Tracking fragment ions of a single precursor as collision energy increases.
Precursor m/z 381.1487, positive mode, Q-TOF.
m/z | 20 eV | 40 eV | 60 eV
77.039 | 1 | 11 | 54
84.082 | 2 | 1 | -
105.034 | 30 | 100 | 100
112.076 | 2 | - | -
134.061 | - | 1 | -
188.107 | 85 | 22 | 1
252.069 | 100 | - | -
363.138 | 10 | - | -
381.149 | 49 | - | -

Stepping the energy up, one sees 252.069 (C12H14NO3S+) lose its lead to 105.034 (C7H5O+).
adduct	[M+H]+
fragments	252.069 C12H14NO3S+, 188.107 C12H14NO+, 105.034 C7H5O+, 77.039 C6H5+
formula	C18H24N2O5S
smiles	O=C(O)C1CCCN(S(=O)(=O)C2CCCN(C(=O)c3ccccc3)C2)C1
